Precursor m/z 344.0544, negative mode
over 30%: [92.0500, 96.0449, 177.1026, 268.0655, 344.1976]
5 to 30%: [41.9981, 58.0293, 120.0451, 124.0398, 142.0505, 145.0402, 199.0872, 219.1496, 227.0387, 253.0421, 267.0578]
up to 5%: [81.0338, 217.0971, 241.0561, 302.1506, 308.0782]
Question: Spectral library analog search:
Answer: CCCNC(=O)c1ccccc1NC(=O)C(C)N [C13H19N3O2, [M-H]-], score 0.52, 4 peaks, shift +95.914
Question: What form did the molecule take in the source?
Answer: [M+Cl]-
Question: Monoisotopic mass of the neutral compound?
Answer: 309.0860
Question: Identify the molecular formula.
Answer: C13H13F2N5S
Question: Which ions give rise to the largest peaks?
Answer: 308.0782 C13H12F2N5S-; 268.0655 C13H10N5S-; 253.0421 C12H7N5S-; 241.0561 C12H9N4S-
Question: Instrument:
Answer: Orbitrap ID-X
Question: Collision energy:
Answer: NCE 45%
